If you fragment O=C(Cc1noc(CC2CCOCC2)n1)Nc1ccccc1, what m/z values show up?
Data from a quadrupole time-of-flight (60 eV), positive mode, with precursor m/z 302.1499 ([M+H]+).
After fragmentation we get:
Intense (over 30%): m/z 94.0653; 83.0495; 77.0388
Moderate (5 to 30%): m/z 104.0505; 132.0463; 131.0609; 93.0567; 92.0500; 106.0654
Faint (up to 5%): m/z 81.0705; 80.0487; 122.0979; 107.0610; 79.0540; 132.0695; 85.0651
